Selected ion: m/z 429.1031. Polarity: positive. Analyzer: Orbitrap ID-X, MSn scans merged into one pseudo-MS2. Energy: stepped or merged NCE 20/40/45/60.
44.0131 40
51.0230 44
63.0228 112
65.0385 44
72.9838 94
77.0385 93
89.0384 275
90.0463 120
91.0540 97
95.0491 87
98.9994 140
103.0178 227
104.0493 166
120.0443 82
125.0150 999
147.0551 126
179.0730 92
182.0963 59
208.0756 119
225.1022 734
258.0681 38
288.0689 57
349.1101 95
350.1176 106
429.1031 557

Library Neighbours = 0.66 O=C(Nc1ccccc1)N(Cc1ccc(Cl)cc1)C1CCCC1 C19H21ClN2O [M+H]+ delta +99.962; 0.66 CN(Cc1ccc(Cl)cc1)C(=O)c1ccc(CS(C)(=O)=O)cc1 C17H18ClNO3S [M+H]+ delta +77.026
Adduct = [M+H]+
Neutral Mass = 428.0961
Formula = C22H21ClN2O3S
Smiles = CS(=O)(=O)N(Cc1ccc(C(=O)NCc2ccccc2Cl)cc1)c1ccccc1
